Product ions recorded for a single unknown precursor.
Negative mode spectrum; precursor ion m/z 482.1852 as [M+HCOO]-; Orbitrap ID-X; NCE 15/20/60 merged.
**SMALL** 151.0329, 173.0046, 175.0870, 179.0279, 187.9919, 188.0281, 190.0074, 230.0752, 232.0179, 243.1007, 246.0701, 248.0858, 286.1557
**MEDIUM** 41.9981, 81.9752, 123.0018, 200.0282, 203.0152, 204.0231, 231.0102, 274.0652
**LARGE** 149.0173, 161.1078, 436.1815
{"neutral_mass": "437.1885", "precursor_ion": "C24H28N5O4S-", "fragments": "436.1815 C23H26N5O2S-; 274.0652 C13H12N3O2S-; 200.0282 C10H6N3S-; 161.1078 C10H13N2-; 149.0173 C7H5N2S-", "neutral_losses": "CH2O2 (formic acid from the adduct) to 436.1815", "diagnostic_ions": "41.9981 = cyanate", "formula": "C23H27N5O2S", "rdbe": "13", "groups": "amide, aniline nitrogen, benzene ring, pyridine, pyrrolidine", "smiles": "CCCC(NC(=O)c1cnc2snc(C)c2c1)C(=O)Nc1cccc(N2CCCC2)c1"}
